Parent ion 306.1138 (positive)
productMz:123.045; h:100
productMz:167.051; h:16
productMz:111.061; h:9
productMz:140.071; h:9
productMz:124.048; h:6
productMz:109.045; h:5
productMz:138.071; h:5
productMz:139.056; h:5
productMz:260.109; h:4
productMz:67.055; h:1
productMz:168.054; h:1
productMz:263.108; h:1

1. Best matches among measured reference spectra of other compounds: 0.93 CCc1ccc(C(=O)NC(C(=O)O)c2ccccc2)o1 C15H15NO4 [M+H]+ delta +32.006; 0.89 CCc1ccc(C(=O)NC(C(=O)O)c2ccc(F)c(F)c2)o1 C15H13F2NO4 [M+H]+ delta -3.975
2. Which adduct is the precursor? [M+H]+
3. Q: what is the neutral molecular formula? C16H16FNO4
4. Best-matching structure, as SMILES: Cc1cc(C)c(C(=O)NC(C(=O)O)c2ccc(F)c(C)c2)o1
5. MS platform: Bruker timsTOF Pro 2
6. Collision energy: stepped 20/40/60 eV
7. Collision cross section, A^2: 244.0
